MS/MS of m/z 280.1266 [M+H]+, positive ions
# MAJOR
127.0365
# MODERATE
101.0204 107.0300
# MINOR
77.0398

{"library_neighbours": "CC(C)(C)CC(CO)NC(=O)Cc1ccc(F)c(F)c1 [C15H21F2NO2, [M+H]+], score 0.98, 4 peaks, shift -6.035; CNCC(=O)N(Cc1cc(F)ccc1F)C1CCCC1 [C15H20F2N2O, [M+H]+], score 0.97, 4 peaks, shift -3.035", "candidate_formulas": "C9H13N9O2 (+0.4 ppm), C13H20ClF2NO (-3.0 ppm), C14H15F2N3O (+3.6 ppm), C11H22ClN3OS (+7.6 ppm), C17H14FN3 (+7.7 ppm); 19 CHNOPSFCl formulas within 10 ppm", "formula": "C14H15F2N3O", "fragments": "127.0365 C7H5F2+", "groups": "tertiary amine, benzene ring, aryl fluoride", "smiles": "Cc1nnc(CN(Cc2ccc(F)cc2F)C2CC2)o1", "instrument": "Bruker timsTOF Pro 2", "collision_energy": "60 eV"}
